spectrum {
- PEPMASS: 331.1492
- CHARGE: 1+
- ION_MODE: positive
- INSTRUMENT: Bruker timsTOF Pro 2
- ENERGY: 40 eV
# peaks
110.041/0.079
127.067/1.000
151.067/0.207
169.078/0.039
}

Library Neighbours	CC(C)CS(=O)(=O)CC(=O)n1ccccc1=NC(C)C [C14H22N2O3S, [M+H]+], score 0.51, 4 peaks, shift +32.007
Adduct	[M+H]+
Candidate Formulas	C15H23FN2O3S (+1.8 ppm), C14H28ClFO3S (-3.8 ppm), C16H16F2N6 (+4.5 ppm), C17H24ClFO3 (+6.4 ppm), C15H26ClF3S (+7.1 ppm); 59 CHNOPSFCl formulas within 10 ppm
Formula	C15H23FN2O3S
Groups	amide; sulfone; aniline nitrogen; benzene ring; aryl fluoride
Smiles	CC(C)Nc1cc(F)ccc1NC(=O)CS(=O)(=O)C(C)(C)C
